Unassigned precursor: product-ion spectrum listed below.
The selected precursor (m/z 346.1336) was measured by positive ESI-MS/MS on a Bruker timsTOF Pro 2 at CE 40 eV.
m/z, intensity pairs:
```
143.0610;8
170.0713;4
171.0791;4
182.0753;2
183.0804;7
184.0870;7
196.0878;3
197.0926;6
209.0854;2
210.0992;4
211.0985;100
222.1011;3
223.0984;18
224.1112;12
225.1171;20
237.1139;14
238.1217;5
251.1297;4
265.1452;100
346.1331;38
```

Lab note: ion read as [M+H]+, so M = 346.1336 - 1.0073 = 345.1263 Da.
Mass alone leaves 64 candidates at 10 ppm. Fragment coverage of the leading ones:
C16H19N5O2S +1.1 ppm, 100%
C13H17F2N5O4 +4.2 ppm, 95%
C18H20ClN3O2 +5.6 ppm, 96%
C17H20N3O3P +6.1 ppm, 96%
Result: C16H19N5O2S explains the most MS/MS signal at +1.1 ppm, RDBE 10.
Fragment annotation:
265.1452 C16H17N4+, loss of H3NO2S
237.1139 C14H13N4+, loss of C2H7NO2S
223.0984 C13H11N4+, loss of C3H9NO2S
211.0985 C12H11N4+, loss of C4H9NO2S
184.0870 C11H10N3+, loss of C5H10N2O2S
On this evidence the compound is 1-{2-methylpyrazolo[1,5-a]quinazolin-5-yl}piperidine-4-sulfonamide (C16H19N5O2S), SMILES Cc1cc2nc(N3CCC(S(N)(=O)=O)CC3)c3ccccc3n2n1.
